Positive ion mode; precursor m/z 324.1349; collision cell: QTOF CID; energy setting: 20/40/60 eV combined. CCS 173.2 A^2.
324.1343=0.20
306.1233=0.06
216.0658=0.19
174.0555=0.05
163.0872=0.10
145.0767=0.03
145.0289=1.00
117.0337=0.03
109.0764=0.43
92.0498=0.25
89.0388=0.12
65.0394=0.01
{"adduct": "[M+H]+", "candidate_formulas": "C13H20F3N3OS (-0.9 ppm), C18H17N3O3 (+2.0 ppm), C10H22ClN7OS (-5.8 ppm), C8H18ClF4N7 (+8.6 ppm); 42 CHNOPSFCl formulas within 10 ppm", "formula": "C18H17N3O3", "fragments": "145.0289 C9H5O2+; 109.0764 C6H9N2+; 92.0498 C6H6N+", "smiles": "O=C(CCNC(=O)c1coc2ccccc12)NCc1ccccn1"}
